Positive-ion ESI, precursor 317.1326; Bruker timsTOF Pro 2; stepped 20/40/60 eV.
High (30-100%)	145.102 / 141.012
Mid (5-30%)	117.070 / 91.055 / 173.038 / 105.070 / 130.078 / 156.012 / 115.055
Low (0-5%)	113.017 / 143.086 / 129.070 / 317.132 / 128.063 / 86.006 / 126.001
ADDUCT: [M+H]+
FORMULA: C17H20N2O2S
SMILES: COCc1ncsc1C(=O)NC1CC(C)(C)c2ccccc21
